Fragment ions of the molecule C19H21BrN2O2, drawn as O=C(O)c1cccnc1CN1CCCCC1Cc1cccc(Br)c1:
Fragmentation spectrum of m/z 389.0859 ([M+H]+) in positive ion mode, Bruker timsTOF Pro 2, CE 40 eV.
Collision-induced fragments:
- dominant, 30-100%: 168.965 [C7H6Br+] / 266.054 [C13H17BrN+] / 389.086 [C19H22BrN2O2+]
- intermediate, 5-30%: 84.082 [C5H10N+] / 92.050 [C6H6N+] / 116.063 [C9H8+] / 124.040 [C6H6NO2+] / 136.040 [C7H6NO2+] / 147.056 [C8H7N2O+] / 194.980 [C9H8Br+] / 219.113 [C12H15N2O2+] / 252.038 [C12H15BrN+] / 345.097 [C18H22BrN2+]
- minor, 0-5%: 80.050 [C5H6N+] / 94.066 [C6H8N+] / 121.077 [C7H9N2+] / 130.079 [C10H10+] / 165.067 [C8H9N2O2+] / 175.124 [C11H15N2+] / 254.055 [C12H17BrN+]
Collision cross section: 175.9
